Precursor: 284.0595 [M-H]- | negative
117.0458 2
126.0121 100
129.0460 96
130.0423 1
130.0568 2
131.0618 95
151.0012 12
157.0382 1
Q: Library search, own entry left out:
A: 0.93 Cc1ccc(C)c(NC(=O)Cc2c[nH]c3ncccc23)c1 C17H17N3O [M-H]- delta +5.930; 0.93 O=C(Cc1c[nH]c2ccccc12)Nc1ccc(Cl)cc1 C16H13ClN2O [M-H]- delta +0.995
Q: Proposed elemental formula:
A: C15H12ClN3O
Q: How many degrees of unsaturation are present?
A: 11
Q: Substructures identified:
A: amide; benzene ring; pyridine; aryl chloride
Q: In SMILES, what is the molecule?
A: O=C(Cc1c[nH]c2ncccc12)Nc1cccc(Cl)c1
Q: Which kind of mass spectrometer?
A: Bruker timsTOF Pro 2
Q: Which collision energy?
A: 40 eV
Q: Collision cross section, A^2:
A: 167.4
